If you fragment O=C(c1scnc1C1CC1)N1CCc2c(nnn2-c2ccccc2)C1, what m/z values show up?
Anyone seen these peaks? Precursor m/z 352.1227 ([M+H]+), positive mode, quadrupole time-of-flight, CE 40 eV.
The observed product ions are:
MZ, int, Annotation
124.022, 100, C6H6NS+
97.011, 96, 
152.017, 55, C7H6NOS+
156.082, 44, 
128.057, 17, 
129.070, 15, 
130.067, 12, 
153.015, 10, 
154.066, 9, 
117.058, 8, 
266.076, 8, 
80.051, 7, 
155.073, 6, 
181.044, 6, C8H9N2OS+
294.071, 6, 
295.078, 6, 
203.028, 5, 
77.040, 4, C6H5+
144.082, 4, 
136.023, 3, C7H6NS+
Ion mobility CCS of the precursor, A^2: 185.9
